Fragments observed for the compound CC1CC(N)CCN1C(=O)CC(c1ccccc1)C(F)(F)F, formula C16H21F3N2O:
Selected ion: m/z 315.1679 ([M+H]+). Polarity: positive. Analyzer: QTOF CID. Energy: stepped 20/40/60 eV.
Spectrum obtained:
98.097 [1000] (C6H12N+)
109.045 [515]
315.168 [446] (C16H22F3N2O+)
298.142 [279] (C16H19F3NO+)
173.058 [201] (C9H8F3+)
133.045 [50] (C9H6F+)
115.123 [45] (C6H15N2+)
153.052 [31]
CCS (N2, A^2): 166.2
